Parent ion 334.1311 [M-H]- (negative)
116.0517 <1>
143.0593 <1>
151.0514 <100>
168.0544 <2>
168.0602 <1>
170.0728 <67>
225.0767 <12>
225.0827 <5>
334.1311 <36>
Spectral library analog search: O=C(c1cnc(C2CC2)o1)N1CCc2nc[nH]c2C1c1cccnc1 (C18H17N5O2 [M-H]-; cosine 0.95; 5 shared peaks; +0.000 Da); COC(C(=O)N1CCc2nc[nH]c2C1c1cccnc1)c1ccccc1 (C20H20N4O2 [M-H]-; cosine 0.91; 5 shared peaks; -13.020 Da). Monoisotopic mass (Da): 335.1382. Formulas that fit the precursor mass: C18H17N5O2 (+0.5 ppm), C10H18F5N5O2 (+0.9 ppm), C9H23ClFN5O5 (+3.6 ppm); 48 CHNOPSFCl formulas within 10 ppm. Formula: C18H17N5O2. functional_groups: amide, pyridine, imidazole. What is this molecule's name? 3-[5-(4-cyclopropyl-1,3-oxazole-5-carbonyl)-3H,4H,5H,6H,7H-imidazo[4,5-c]pyridin-4-yl]pyridine. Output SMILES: O=C(c1ocnc1C1CC1)N1CCc2nc[nH]c2C1c1cccnc1. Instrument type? Bruker timsTOF Pro 2. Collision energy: 20 eV. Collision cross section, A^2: 177.5.
